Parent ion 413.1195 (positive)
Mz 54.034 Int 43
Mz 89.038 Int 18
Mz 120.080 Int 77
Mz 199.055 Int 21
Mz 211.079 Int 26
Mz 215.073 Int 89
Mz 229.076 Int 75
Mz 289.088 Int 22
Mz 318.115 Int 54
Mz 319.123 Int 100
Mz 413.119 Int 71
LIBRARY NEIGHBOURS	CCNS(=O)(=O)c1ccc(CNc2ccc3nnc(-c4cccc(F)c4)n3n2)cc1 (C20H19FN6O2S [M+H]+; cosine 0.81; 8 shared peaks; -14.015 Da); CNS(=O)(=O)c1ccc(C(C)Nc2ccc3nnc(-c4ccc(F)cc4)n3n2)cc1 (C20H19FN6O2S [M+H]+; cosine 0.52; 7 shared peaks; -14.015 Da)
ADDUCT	[M+H]+
FORMULA	C19H17FN6O2S
SMILES	CNS(=O)(=O)c1ccc(CNc2ccc3nnc(-c4ccccc4F)n3n2)cc1
INSTRUMENT	Orbitrap ID-X
COLLISION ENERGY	NCE 45%
